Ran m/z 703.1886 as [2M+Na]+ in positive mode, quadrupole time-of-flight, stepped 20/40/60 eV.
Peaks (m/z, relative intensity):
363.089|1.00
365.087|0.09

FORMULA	C17H16N4O2S
